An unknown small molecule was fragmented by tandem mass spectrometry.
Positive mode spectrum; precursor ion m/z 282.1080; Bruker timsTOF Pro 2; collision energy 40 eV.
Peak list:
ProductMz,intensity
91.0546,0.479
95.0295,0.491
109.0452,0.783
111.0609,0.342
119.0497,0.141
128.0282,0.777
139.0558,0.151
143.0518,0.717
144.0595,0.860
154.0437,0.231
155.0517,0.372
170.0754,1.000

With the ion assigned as [M+H]+, the free molecule has mass 282.1080 - 1.0073 = 281.1007.
26 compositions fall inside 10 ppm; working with C13H16FN3OS (+3.2 ppm; RDBE 7).
Top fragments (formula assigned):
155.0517 C8H11OS+, loss of C5H6FN3
154.0437 C6H8N3S+, loss of C7H9FO
144.0595 C5H10N3S+, loss of C8H7FO
139.0558 C8H8FO+, loss of C5H9N3S
128.0282 C4H6N3S+, loss of C9H11FO
111.0609 C7H8F+, loss of C6H9N3OS
109.0452 C7H6F+, loss of C6H11N3OS; fluorobenzyl
95.0295 C6H4F+, loss of C7H13N3OS
91.0546 C7H7+, loss of C6H10FN3OS
The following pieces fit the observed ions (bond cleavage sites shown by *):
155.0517 *SCCOc1ccc(*)cc1
154.0437 *CSc1nnc(C(C)C)[nH]1
144.0595 *Sc1nnc(C(C)C)[nH]1
139.0558 *CCOc1ccc(F)cc1
The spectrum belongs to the C13H16FN3OS compound CC(C)c1nnc(SCCOc2ccc(F)cc2)[nH]1.
